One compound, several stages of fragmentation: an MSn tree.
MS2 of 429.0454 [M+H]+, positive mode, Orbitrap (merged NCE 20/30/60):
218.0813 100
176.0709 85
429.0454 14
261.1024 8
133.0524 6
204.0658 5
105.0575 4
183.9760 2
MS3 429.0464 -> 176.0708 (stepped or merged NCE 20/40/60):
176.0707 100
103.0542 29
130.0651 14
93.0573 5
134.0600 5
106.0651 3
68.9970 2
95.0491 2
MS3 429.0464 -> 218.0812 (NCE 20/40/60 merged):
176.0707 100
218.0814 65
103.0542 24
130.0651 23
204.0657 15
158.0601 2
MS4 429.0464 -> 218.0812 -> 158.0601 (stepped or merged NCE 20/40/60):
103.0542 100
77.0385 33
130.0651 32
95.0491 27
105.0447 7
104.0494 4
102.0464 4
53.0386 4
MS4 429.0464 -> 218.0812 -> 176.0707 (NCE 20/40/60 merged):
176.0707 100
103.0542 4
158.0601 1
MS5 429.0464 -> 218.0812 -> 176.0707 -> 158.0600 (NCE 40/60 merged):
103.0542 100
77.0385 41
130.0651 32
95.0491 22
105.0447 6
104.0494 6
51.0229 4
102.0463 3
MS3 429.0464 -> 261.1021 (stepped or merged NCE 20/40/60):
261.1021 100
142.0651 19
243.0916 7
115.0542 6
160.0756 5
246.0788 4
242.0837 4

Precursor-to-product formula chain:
C20H18BrN2O4+ -(C10H8BrNO2)-> C10H10NO2+
C20H18BrN2O4+ -(C8H6BrNO)-> C12H12NO3+ -(C2H4O2)-> C10H8NO+
C20H18BrN2O4+ -(C8H6BrNO)-> C12H12NO3+ -(C2H2O)-> C10H10NO2+ -(H2O)-> C10H8NO+
C20H18BrN2O4+ -(C3H5BrO3)-> C17H13N2O+
formula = C20H17BrN2O4
smiles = c12cc(C)ccc1nc(C(=O)OC)cc2OCC(=O)Nc1ccc(Br)cc1
